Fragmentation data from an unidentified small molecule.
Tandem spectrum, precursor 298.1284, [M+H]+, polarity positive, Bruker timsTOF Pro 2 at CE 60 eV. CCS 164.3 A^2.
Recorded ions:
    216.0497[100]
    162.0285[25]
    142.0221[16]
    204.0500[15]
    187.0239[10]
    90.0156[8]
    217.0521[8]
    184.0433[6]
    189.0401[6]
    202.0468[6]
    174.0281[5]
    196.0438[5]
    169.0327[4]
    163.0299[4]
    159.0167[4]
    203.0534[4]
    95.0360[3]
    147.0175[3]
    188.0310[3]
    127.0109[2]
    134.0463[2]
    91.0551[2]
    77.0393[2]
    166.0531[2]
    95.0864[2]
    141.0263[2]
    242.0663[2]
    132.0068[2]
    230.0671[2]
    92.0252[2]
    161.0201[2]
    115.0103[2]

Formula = C13H14F3N5
Smiles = C1CC2CN(c3cc(C(F)(F)F)nc4ncnn34)CC2C1
Name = 7-{octahydrocyclopenta[c]pyrrol-2-yl}-5-(trifluoromethyl)-[1,2,4]triazolo[1,5-a]pyrimidine
